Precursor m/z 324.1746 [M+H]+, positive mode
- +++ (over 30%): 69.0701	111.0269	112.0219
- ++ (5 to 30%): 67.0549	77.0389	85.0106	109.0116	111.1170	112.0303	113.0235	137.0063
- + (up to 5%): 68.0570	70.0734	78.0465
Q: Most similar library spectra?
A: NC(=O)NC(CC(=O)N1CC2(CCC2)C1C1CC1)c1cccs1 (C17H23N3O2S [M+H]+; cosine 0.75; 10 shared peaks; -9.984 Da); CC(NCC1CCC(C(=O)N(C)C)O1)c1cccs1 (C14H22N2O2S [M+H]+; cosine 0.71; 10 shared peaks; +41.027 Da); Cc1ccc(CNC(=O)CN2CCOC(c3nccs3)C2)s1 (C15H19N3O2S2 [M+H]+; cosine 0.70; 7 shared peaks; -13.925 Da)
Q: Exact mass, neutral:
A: 323.1667
Q: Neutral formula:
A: C16H25N3O2S
Q: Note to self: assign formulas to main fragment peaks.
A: 137.0063 C7H5OS+; 112.0219 C5H6NS+; 111.0269 C6H7S+; 85.0106 C4H5S+; 69.0701 C5H9+
Q: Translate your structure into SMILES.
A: CC1CCC(C)(NC(=O)CC(NC(N)=O)c2cccs2)CC1
Q: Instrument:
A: Bruker timsTOF Pro 2
Q: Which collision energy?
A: 60 eV
Q: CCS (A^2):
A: 181.3
